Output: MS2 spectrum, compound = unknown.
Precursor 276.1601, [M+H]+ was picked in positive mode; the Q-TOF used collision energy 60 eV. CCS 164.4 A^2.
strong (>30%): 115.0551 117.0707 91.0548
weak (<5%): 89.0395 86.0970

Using [M+H]+, the arithmetic 276.1601 - 1.0073 gives 275.1528 Da for M.
Mass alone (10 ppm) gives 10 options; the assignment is C16H21NO3, error +2.5 ppm, RDBE 7.
Candidate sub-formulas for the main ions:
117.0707 C9H9+, loss of C7H13NO3
115.0551 C9H7+, loss of C7H15NO3
91.0548 C7H7+, loss of C9H15NO3; benzyl/tropylium
Record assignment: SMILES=CC(C)CC(NC(=O)C1Cc2ccccc2C1)C(=O)O; formula=C16H21NO3
